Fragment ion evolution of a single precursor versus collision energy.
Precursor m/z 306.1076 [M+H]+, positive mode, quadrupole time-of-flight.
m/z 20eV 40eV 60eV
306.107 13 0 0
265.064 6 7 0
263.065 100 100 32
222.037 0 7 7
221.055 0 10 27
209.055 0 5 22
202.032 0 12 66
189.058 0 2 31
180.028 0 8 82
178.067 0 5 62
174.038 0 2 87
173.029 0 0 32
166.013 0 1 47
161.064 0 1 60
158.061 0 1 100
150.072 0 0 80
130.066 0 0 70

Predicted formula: C15H16FN3OS. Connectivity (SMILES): CNCCc1nc(-c2cc3c(cc2F)NC(=O)CC3)cs1. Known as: 7-fluoro-6-{2-[2-(methylamino)ethyl]-1,3-thiazol-4-yl}-1,2,3,4-tetrahydroquinolin-2-one.
